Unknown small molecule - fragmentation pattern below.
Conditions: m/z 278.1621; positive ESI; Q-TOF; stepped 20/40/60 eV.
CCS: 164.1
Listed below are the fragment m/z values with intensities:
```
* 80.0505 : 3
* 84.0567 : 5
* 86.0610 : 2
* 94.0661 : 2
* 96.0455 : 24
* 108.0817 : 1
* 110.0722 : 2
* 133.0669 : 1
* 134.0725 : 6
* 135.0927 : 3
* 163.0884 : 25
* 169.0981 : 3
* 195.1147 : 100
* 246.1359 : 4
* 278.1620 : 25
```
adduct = [M+H]+
neutral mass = 277.1539
fragments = 195.1147 C10H15N2O2+, 163.0884 C9H11N2O+, 96.0455 C5H6NO+
formula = C13H19N5O2
rdbe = 7
groups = methoxy, tertiary amine, pyrrolidine
smiles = O(C)C1CC(c2nc(C)n[nH]2)N(Cc2cc(C)no2)C1
name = 5-[(2S,4R)-4-methoxy-1-[(3-methyl-1,2-oxazol-5-yl)methyl]pyrrolidin-2-yl]-3-methyl-1H-1,2,4-triazole
